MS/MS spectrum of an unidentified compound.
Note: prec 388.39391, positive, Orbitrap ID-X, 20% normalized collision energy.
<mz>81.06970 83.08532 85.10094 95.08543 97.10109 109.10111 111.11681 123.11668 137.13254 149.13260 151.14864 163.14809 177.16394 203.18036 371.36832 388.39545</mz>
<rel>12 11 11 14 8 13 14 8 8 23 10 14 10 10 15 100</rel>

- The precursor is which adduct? [M+H]+
- Chemical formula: C27H49N
- Translate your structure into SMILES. C1CC2C3CCC4CC(N)CCC4(C)C3CCC2(C)C1C(C)CCCC(C)C
